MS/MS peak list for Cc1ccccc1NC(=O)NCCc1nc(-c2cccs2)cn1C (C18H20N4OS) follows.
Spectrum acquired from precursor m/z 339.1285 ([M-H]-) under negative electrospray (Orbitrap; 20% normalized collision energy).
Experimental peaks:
strong (>30%): 41.998 106.066
medium (5-30%): 149.072 339.129
